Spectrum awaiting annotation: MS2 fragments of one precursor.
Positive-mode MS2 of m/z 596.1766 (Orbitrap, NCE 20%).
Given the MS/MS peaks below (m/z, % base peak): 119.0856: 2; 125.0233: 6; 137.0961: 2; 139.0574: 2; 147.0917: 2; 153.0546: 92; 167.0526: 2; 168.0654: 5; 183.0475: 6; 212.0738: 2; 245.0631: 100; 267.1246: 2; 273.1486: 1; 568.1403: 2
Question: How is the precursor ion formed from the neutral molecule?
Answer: [M+H]+
Question: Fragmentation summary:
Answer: 245.0631 C14H13O2S+; 183.0475 C9H11O2S+; 153.0546 C8H9O3+
Question: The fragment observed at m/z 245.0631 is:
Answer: C14H13O2S+
Question: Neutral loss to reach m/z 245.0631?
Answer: C17H21NO5S
Question: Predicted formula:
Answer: C31H33NO7S2
Question: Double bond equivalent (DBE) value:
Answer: 16
Question: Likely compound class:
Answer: Benzene and substituted derivatives / Biphenyls and derivatives
Question: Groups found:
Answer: ester; sulfonamide; benzene ring; furan
Question: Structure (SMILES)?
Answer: c1(C(=O)OCC)ccc(CN(Cc2ccc(-c3cccc(S(C)(=O)=O)c3)cc2)S(=O)(=O)c2c(C)cc(C)cc2C)o1
